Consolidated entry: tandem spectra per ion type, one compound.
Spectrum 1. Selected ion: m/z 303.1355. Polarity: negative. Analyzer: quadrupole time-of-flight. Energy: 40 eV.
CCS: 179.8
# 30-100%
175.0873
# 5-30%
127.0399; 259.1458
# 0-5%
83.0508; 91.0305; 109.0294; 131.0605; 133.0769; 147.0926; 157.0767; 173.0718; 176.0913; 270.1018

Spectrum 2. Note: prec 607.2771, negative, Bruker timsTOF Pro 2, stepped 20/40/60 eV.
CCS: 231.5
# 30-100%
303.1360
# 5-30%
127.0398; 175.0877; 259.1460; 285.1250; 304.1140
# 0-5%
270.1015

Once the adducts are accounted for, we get 304.1428 from 303.1355 as [M-H]-, 304.1422 from 607.2771 as [2M-H]-.
FORMULA	C16H20N2O4
FRAGMENTS	from the [2M-H]- precursor, 303.1360 C16H19N2O4-; 285.1250 C16H17N2O3-; 259.1460 C15H19N2O2-; 175.0877 C10H11N2O-; 127.0398 C6H7O3-
SMILES	CC(C)(CC(=O)Nc1cccc(N2CCCC2=O)c1)C(=O)O
